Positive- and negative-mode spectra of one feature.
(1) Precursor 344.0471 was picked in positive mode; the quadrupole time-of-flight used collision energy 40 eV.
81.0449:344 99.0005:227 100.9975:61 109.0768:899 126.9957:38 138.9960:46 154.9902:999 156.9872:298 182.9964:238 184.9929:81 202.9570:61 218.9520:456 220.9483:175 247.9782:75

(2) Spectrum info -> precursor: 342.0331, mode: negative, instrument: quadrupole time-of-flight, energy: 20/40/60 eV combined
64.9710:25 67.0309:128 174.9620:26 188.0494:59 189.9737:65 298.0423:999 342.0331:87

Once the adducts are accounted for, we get 343.0398 from 344.0471 as [M+H]+; 343.0404 from 342.0331 as [M-H]-.
1. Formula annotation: C13H14ClN3O4S
2. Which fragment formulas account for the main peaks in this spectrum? from the [M+H]+ precursor, 247.9782 C8H7ClNO4S+, 218.9520 C7H4ClO4S+, 154.9902 C7H4ClO2+, 109.0768 C6H9N2+, 81.0449 C4H5N2+
3. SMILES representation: O=C(O)c1cc(Cl)cc(S(=O)(=O)NCCCn2cccn2)c1
